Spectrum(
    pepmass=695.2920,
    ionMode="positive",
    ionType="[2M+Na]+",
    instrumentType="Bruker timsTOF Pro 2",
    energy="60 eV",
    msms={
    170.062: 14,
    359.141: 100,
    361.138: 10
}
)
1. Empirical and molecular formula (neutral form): C17H24N2O3S
2. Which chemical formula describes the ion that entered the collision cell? C34H48N4NaO6S2+
3. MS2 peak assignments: 170.062 C6H13NNaOS+
4. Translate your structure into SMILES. CN(C(=O)NCC1CCOc2ccccc21)C1CCS(=O)CC1
